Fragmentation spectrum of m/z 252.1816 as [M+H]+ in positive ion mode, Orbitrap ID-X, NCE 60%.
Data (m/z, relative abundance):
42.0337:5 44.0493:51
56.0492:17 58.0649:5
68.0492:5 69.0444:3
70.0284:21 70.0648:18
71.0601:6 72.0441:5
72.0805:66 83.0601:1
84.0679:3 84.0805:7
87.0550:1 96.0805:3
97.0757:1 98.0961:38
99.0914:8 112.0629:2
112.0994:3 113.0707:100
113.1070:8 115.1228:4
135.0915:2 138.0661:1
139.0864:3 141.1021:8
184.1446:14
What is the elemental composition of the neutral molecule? C12H21N5O. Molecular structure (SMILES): CCN1CCN(C(=O)NCCn2ccnc2)CC1.
